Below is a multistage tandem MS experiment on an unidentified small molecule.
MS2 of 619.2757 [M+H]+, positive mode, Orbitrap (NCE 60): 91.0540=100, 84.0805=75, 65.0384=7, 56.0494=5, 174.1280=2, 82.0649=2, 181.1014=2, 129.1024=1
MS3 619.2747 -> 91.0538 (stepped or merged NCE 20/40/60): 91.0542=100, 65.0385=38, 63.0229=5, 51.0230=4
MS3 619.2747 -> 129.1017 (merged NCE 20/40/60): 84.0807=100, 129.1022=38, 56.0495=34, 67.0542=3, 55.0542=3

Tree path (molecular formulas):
C33H39N4O8+ -(C26H32N4O8)-> C7H7+
C33H39N4O8+ -(C27H26N2O7)-> C6H13N2O+
formula	C33H38N4O8
smiles	O=C(CCC(NC(=O)OCc1ccccc1)C(=O)O)NCCCCC(NC(=O)OCc1ccccc1)C(=O)Nc1ccccc1
